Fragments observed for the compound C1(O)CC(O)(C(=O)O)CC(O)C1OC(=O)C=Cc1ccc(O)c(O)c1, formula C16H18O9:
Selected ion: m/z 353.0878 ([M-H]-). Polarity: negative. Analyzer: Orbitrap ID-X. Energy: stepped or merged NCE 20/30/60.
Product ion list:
ProductMz,Height,ion
59.013,3,C2H3O2-
67.018,4,C4H3O-
71.013,3,C3H3O2-
85.029,10,C4H5O2-
93.034,28,C6H5O-
111.044,5,C6H7O2-
127.039,2,C6H7O3-
134.037,3,C8H6O2-
135.044,67,C8H7O2-
137.024,4,C7H5O3-
155.034,6,C7H7O4-
161.023,4,C9H5O3-
173.044,100,C7H9O5-
179.034,74,C9H7O4-
191.055,36,C7H11O6-
353.086,27,C16H17O9-
